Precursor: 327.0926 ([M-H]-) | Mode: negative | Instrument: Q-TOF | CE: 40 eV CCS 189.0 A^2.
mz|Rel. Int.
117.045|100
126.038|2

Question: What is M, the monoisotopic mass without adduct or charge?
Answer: 328.0994
Question: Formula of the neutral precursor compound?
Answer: C16H16N4O2S
Question: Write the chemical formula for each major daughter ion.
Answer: 117.045 C7H5N2-
Question: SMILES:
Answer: c1cc(NC(=O)C(=O)NCc2csc(C(C)C)n2)ccc1C#N
Question: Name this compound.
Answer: N'-(4-cyanophenyl)-N-{[2-(propan-2-yl)-1,3-thiazol-4-yl]methyl}ethanediamide
